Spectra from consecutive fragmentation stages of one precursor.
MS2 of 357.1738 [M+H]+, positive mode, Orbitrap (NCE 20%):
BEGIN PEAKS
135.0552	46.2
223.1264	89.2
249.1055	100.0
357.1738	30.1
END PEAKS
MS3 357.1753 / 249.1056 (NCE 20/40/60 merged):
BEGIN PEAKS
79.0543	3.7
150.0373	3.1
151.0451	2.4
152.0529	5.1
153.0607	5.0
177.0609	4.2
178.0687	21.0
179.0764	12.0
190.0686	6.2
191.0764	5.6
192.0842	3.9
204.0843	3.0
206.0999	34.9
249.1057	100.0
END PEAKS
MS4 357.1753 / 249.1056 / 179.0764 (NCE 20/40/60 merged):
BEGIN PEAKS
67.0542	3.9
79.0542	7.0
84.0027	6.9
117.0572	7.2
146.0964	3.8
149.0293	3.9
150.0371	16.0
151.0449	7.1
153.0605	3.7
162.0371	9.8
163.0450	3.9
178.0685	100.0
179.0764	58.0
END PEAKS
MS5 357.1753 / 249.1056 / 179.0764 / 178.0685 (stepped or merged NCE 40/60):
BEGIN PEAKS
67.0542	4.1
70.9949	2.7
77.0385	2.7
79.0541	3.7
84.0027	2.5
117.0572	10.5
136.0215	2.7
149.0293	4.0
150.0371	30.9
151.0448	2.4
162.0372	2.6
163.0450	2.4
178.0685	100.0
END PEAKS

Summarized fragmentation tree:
C19H25N4OS+, minus C6H8N2 gives C13H17N2OS+, minus C3H4NO gives C10H13NS+, minus H gives C10H12NS+
FORMULA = C19H24N4OS
SMILES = c1cnccc1CNC(=O)N1CCC(c2nc3c(s2)CCCC3)CC1
